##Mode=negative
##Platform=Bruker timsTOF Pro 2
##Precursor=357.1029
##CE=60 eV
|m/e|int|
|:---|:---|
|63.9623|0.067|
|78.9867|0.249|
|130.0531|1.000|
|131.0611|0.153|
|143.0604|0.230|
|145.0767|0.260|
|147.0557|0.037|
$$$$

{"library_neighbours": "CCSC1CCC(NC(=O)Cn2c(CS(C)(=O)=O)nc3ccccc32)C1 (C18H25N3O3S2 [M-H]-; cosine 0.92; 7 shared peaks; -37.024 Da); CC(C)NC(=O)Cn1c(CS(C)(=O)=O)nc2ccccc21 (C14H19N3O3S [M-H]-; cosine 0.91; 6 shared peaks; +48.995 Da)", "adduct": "[M-H]-", "neutral_mass": "358.1100", "formula": "C17H18N4O3S", "fragments": "145.0767 C9H9N2-; 131.0611 C8H7N2-; 78.9867 CH3O2S-", "smiles": "CS(=O)(=O)Cc1nc2ccccc2n1CC(=O)NCc1ccccn1", "name": "2-[2-(methanesulfonylmethyl)-1H-1,3-benzodiazol-1-yl]-N-[(pyridin-2-yl)methyl]acetamide"}
